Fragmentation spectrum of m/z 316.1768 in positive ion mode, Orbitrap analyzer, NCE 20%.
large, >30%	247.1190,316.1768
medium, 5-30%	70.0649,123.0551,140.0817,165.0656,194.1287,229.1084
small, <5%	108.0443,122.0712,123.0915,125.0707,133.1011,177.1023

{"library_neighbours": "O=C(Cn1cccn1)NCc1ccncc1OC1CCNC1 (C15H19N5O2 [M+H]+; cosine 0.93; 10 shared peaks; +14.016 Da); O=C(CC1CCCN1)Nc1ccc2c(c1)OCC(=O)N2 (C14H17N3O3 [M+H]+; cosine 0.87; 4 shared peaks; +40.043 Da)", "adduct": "[M+H]+", "formula": "C16H21N5O2", "precursor_ion": "C16H22N5O2+", "fragments": "247.1190 C12H15N4O2+; 229.1084 C12H13N4O+; 194.1287 C10H16N3O+; 165.0656 C8H9N2O2+; 140.0817 C6H10N3O+; 123.0551 C6H7N2O+; 70.0649 C4H8N+", "smiles": "c1nccc(CNC(=O)Cn2cc(C)cn2)c1OC1CCNC1", "name": "2-(4-methyl-1H-pyrazol-1-yl)-N-({3-[(3S)-pyrrolidin-3-yloxy]pyridin-4-yl}methyl)acetamide"}
